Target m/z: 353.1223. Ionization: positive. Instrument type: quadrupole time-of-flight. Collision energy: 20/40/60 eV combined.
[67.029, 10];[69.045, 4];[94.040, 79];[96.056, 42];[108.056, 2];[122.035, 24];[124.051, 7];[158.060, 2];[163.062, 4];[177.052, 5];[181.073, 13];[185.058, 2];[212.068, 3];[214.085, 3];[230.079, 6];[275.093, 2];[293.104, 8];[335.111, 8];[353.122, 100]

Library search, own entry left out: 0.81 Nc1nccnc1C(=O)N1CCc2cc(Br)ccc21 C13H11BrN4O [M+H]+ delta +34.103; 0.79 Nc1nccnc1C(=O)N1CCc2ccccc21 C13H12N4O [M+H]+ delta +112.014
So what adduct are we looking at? [M+H]+
Formulas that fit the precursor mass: C16H15F3N4O2 (+0.9 ppm), C13H22ClFN4O2S (+4.0 ppm), C12H11F3N10 (+8.5 ppm), C12H22Cl2N6O2 (-8.8 ppm); 95 CHNOPSFCl formulas within 10 ppm
Molecular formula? C16H15F3N4O2
Formula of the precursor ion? C16H16F3N4O2+
Fragment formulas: 293.104 C16H13N4O2+, 181.073 C7H9N4O2+, 122.035 C5H4N3O+, 96.056 C4H6N3+, 94.040 C4H4N3+
Connectivity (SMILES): Nc1nccnc1C(=O)N1CC(O)CC1c1cccc(C(F)(F)F)c1
